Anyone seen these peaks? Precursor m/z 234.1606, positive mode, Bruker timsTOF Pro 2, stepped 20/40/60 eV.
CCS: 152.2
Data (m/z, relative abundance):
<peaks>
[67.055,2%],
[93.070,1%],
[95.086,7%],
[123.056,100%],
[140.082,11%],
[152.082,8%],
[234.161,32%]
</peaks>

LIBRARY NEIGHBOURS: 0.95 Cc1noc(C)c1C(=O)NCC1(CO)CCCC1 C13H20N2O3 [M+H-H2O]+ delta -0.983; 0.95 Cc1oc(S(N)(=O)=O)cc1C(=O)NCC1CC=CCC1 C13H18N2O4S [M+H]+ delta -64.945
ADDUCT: [M+H-H2O]+
FORMULA: C13H21N3O2
FRAGMENTS: 152.082 C7H10N3O+, 140.082 C6H10N3O+, 123.056 C6H7N2O+
NAME: N-{[(1S,2R)-2-hydroxycyclohexyl]methyl}-1,5-dimethyl-1H-pyrazole-3-carboxamide
SMILES: Cc1cc(C(=O)NCC2CCCCC2O)nn1C
